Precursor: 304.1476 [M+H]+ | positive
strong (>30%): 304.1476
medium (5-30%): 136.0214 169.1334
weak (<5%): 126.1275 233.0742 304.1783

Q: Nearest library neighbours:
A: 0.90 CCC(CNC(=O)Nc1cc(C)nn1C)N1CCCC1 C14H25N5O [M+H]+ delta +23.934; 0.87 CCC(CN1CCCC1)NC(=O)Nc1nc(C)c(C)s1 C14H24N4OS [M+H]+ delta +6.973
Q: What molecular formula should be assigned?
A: C16H21N3OS
Q: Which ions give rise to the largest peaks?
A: 233.0742 C12H13N2OS+; 169.1334 C9H17N2O+; 136.0214 C7H6NS+
Q: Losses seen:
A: C4H9N (pyrrolidine) to 233.0742
Q: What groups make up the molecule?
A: amide, tertiary amine, benzene ring, pyrrolidine, thiazole
Q: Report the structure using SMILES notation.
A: c1(C(=O)NCCCCN2CCCC2)nc2ccccc2s1
Q: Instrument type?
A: Orbitrap ID-X
Q: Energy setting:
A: NCE 20
